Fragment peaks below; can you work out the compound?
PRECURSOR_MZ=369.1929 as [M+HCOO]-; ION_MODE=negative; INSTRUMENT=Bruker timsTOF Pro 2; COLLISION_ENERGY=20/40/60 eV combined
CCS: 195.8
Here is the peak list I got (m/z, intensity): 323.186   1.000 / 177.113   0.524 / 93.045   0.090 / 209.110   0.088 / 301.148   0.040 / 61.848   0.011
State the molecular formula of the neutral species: C19H24N4O. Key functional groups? amide; benzene ring; piperidine. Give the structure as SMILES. O=C(CCCc1ccccc1)N1CCC(Nc2cccnn2)CC1. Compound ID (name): 4-phenyl-1-{4-[(pyridazin-3-yl)amino]piperidin-1-yl}butan-1-one.
